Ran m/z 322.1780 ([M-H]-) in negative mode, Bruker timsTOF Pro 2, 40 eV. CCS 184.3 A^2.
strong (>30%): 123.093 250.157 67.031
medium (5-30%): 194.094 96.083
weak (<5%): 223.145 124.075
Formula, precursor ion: C16H24N3O4-. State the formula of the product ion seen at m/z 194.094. C9H12N3O2-. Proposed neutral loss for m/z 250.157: C3H4O2. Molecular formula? C16H25N3O4. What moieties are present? carboxylic acid; amide; pyrazole. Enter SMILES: CC(C)(C)n1cc(C(=O)N(CCC(=O)O)C2CCOCC2)cn1.
